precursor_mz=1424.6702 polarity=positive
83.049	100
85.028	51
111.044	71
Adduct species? [M+NH4]+
Chemical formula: C66H102O32
Label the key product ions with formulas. 85.028 C4H5O2+, 83.049 C5H7O+
Proposed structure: CC(=O)OC1C(C)OC(OC(=O)C23CCC(C)(C)CC2C2=CCC4C5(C)CCC(OC6OC(C(=O)O)C(O)C(O)C6OC6OC(CO)C(O)C(O)C6O)C(C)(C=O)C5CCC4(C)C2(C)CC3)C(OC2OC(C)C(OC3OCC(O)C(O)C3O)C(O)C2O)C1OC1OC(CO)C(O)C1O
Which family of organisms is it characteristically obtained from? Caryophyllaceae
MS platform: Orbitrap ID-X
Which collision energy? 60% (normalized)
